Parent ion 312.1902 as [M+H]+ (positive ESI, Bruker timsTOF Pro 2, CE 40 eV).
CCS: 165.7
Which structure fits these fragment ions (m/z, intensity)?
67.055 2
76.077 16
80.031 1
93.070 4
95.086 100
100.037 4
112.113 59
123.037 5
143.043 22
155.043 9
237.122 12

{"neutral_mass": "311.1821", "precursor_ion": "C13H25F3N3O2+", "fragments": "237.122 C10H16F3N2O+; 155.043 C4H6F3N2O+; 143.043 C3H6F3N2O+; 123.037 C3H5F2N2O+; 112.113 C7H14N+; 95.086 C7H11+; 93.070 C7H9+; 76.077 C3H10NO+", "formula": "C13H24F3N3O2", "rdbe": "2", "groups": "alcohol; tertiary amine; urea; trifluoromethyl", "smiles": "FC(F)(F)CNC(=O)NCC1(N(C)CCO)CCCCC1", "name": "1-({1-[(2-hydroxyethyl)(methyl)amino]cyclohexyl}methyl)-3-(2,2,2-trifluoroethyl)urea"}
